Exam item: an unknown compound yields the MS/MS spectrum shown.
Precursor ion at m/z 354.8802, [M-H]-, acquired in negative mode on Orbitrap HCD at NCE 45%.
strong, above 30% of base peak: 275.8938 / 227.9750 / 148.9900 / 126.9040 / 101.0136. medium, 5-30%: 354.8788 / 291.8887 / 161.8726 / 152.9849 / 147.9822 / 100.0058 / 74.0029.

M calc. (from [M-H]-): 354.8802 + 1.0073 = 355.8875 Da
Elemental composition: C8H6ClIN2O2S, -2.4 ppm, RDBE 6.
Interpreting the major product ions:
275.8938 C7H2ClIN2-, loss of CH3O2S
227.9750 C8H5ClN2O2S-, loss of an iodine radical (I)
148.9900 C7H2ClN2-, loss of CH3IO2S
147.9822 C7HClN2-, loss of CH4IO2S
126.9040 I-, loss of C8H5ClN2O2S; iodide
Answer: C8H6ClIN2O2S, CS(=O)(=O)c1nc2cc(I)c(Cl)cc2[nH]1
